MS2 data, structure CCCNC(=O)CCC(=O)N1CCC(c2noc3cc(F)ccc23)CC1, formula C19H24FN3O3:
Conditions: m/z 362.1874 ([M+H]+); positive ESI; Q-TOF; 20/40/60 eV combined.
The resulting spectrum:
Ion m/z,Abundance,Ion
303.115,100,C16H16FN2O3+
221.110,31,C12H14FN2O+
142.087,14,C7H12NO2+
275.120,12,C15H16FN2O2+
204.083,9,C12H11FNO+
100.040,5,C4H6NO2+
247.089,4,C13H12FN2O2+
362.188,3,C19H25FN3O3+
219.094,3,C12H12FN2O+
178.068,3,C10H9FNO+
Ion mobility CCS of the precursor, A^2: 190.2
